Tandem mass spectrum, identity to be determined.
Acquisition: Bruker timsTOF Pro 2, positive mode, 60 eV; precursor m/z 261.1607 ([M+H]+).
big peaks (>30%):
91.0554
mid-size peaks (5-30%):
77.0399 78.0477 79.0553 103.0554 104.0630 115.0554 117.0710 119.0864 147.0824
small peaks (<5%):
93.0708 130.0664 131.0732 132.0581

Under [M+H]+, neutral M equals 261.1607 - 1.0073 = 260.1534 Da.
A 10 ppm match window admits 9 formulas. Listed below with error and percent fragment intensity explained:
C8H20N8S +1.0 ppm, 71%
C15H20N2O2 +3.6 ppm, 99%
C8H17FN8O +9.6 ppm, 94%
Result: C15H20N2O2 explains the most MS/MS signal at +3.6 ppm, RDBE 7.
Can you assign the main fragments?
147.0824 C10H11O+, loss of C5H10N2O
119.0864 C9H11+, loss of C6H10N2O2
117.0710 C9H9+, loss of C6H12N2O2
104.0630 C8H8+, loss of C7H13N2O2
103.0554 C8H7+, loss of C7H14N2O2
91.0554 C7H7+, loss of C8H14N2O2; benzyl/tropylium
77.0399 C6H5+, loss of C9H16N2O2; phenyl
Our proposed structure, CC(C)c1ccc(C(=O)NC2CCCNC2=O)cc1, matches the formula C15H20N2O2.
